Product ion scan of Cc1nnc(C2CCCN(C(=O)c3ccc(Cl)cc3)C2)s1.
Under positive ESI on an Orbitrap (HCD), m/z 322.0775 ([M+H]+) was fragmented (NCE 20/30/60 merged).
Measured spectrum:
126.037 0.03
129.010 0.07
138.994 1.00
139.005 0.14
152.040 0.03
167.064 0.66
222.068 0.09
322.078 0.75
